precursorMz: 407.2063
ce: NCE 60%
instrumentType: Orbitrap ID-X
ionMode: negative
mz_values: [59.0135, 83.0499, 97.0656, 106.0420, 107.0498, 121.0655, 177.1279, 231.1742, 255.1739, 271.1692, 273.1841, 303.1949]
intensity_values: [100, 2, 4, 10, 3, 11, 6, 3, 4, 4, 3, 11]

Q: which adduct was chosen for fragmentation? [M-H]-. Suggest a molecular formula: C22H32O7. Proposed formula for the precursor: C22H31O7-. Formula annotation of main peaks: 303.1949 C19H27O3-; 177.1279 C12H17O-; 121.0655 C8H9O-; 106.0420 C7H6O-; 59.0135 C2H3O2-. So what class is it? Naphthofurans. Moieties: ester; lactone; alcohol. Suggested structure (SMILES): CC(=O)OC1C(O)C2C(C)C3=CC(=O)OC3(O)CC2C2(C)CCCC(C)(CO)C12.
